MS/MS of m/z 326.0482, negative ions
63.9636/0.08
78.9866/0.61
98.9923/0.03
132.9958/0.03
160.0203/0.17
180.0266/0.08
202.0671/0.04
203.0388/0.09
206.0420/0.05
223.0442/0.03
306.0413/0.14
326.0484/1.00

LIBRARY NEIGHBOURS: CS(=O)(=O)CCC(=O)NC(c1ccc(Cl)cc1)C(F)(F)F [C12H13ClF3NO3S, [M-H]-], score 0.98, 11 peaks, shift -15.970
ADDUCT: [M-H]-
NEUTRAL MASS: 327.0552
CANDIDATE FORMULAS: C12H13F4NO3S (+0.8 ppm), C9H14F5NO4S (-2.7 ppm), C11H18ClNO6S (+3.5 ppm), C9H11F6NO5 (+4.1 ppm), C18H9N5S (-7.3 ppm); 79 CHNOPSFCl formulas within 10 ppm
FORMULA: C12H13F4NO3S
FRAGMENTS: 306.0413 C12H11F3NO3S-, 206.0420 C11H6F2NO-, 180.0266 C9H4F2NO-, 78.9866 CH3O2S-, 63.9636 O2S-
RDBE: 5
SMILES: CS(=O)(=O)CCC(=O)NC(c1ccc(F)cc1)C(F)(F)F
INSTRUMENT: Bruker timsTOF Pro 2
COLLISION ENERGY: stepped 20/40/60 eV
CCS: 163.4
